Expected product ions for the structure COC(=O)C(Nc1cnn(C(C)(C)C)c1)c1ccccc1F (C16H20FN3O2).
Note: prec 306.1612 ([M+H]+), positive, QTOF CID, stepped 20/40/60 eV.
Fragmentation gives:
| m/z | rel. int. | ion |
|---|---|---|
| 83.049 | 54 |  |
| 91.055 | 3 | C7H7+ |
| 105.034 | 3 |  |
| 109.045 | 17 | C7H6F+ |
| 115.055 | 3 | C9H7+ |
| 122.040 | 2 | C7H5FN+ |
| 123.024 | 4 | C7H4FO+ |
| 136.056 | 5 | C8H7FN+ |
| 139.056 | 44 | C8H8FO+ |
| 139.111 | 51 |  |
| 163.067 | 14 |  |
| 167.051 | 5 | C9H8FO2+ |
| 170.072 | 10 | C10H8N3+ |
| 190.078 | 70 | C10H9FN3+ |
| 246.141 | 3 | C14H17FN3+ |
| 250.099 | 100 | C12H13FN3O2+ |
| 306.162 | 8 | C16H21FN3O2+ |
Ion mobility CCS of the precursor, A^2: 172.7
